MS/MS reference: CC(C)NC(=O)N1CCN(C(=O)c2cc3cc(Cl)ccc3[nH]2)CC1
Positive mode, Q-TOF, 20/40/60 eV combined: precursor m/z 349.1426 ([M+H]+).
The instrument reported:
**DOMINANT [30-100%]** 87.093 [C4H11N2+] / 178.006 [C9H5ClNO+] / 264.090 [C13H15ClN3O+]
**INTERMEDIATE [5-30%]** 113.072 [C5H9N2O+] / 123.001 / 150.012 [C8H5ClN+]
**MINOR [0-5%]** 221.048 [C11H10ClN2O+]
